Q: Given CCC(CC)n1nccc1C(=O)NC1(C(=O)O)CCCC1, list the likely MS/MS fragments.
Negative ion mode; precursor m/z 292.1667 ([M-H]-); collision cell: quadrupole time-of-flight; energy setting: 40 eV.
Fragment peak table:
ABUNDANT (>30%): [67.030	110.098]
LESS ABUNDANT (5-30%): [110.062	111.046	137.109	178.099]
LOW ABUNDANCE (<5%): [83.051	108.046	246.162	292.168]
